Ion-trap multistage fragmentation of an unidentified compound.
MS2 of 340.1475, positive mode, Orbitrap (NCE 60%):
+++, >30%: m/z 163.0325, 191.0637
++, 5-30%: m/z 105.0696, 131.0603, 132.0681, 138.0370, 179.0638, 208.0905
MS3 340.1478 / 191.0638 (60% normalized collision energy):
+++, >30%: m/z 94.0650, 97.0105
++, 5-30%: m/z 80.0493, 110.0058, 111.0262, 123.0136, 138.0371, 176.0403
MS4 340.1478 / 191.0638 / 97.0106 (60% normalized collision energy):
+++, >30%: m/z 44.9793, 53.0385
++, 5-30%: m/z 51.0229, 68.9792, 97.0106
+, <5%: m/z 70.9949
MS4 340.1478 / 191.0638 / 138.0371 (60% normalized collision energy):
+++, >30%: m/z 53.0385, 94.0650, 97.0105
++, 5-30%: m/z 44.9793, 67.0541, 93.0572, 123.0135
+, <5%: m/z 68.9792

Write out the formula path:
C19H22N3OS+, minus C9H11NO gives C10H11N2S+, minus C3H3N gives C7H8NS+
1. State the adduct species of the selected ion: [M+H]+
2. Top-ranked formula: C19H21N3OS
3. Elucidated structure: Cn1cc(-c2cccs2)nc1CCNC(=O)CCc1ccccc1
